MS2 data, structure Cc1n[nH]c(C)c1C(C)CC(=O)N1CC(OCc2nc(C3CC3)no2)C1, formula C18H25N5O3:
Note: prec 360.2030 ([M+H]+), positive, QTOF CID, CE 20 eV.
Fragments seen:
(123.0923, 70) <C7H11N2+>|(165.1030, 12) <C9H13N2O+>|(168.1142, 8) <C8H14N3O+>|(196.1087, 6) <C9H14N3O2+>|(238.1190, 17) <C11H16N3O3+>|(293.1617, 2)|(304.2137, 2) <C16H26N5O+>|(360.2041, 100) <C18H26N5O3+>
